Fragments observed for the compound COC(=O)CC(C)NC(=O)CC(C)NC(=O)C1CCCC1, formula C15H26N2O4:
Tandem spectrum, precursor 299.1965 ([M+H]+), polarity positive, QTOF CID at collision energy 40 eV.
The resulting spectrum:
(69.035, 13)[C4H5O+] (69.071, 18)[C5H9+] (86.061, 100)[C4H8NO+] (97.066, 38)[C6H9O+] (101.060, 6)[C5H9O2+] (102.056, 28)[C4H8NO2+] (112.040, 2)[C5H6NO2+] (112.076, 12)[C6H10NO+] (114.092, 62)[C6H12NO+] (118.087, 26)[C5H12NO2+] (128.071, 43)[C6H10NO2+] (140.108, 28)[C8H14NO+] (154.087, 5)[C8H12NO2+] (160.098, 3)[C7H14NO3+] (181.135, 2)[C10H17N2O+] (182.119, 12)[C10H16NO2+].
CCS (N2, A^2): 178.6
